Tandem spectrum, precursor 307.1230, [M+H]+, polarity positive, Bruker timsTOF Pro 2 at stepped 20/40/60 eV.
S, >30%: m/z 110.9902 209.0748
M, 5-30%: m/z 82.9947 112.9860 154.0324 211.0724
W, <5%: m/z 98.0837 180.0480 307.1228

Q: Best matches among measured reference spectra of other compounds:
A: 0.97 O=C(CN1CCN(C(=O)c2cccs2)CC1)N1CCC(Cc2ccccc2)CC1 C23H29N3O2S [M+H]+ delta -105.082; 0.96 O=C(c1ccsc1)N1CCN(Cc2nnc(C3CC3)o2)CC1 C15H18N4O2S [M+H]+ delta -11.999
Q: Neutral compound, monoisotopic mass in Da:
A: 306.1150
Q: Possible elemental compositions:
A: C14H18N4O2S (+2.2 ppm), C9H19ClN8S (+5.0 ppm), C9H16F2N8S (-9.6 ppm), C18H20ClFO (-9.6 ppm); 41 CHNOPSFCl formulas within 10 ppm
Q: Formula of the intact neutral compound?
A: C14H18N4O2S
Q: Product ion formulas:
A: 209.0748 C10H13N2OS+; 180.0480 C9H10NOS+; 154.0324 C7H8NOS+; 110.9902 C5H3OS+; 82.9947 C4H3S+
Q: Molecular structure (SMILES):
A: CCc1nnc(CN2CCN(C(=O)c3ccsc3)CC2)o1
